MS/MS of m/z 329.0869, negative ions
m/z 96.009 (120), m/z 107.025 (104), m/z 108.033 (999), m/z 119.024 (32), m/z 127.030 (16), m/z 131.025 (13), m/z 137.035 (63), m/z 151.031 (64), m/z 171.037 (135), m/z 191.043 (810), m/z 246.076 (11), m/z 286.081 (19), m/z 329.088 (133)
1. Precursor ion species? [M-H]-
2. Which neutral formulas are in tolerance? C13H13F3N4O3 (+0.6 ppm), C10H23ClN4O2S2 (-2.8 ppm), C18H19ClN2S (-4.8 ppm), C8H20ClN6O4P (-9.2 ppm); 74 CHNOPSFCl formulas within 10 ppm
3. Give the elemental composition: C13H13F3N4O3
4. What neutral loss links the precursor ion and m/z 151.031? C6H8F2N2O2
5. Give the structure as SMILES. C(Oc1ccc(NC(=O)NCc2cc(C)no2)cn1)C(F)(F)F
6. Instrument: Bruker timsTOF Pro 2
7. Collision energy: stepped 20/40/60 eV
8. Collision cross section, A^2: 188.8
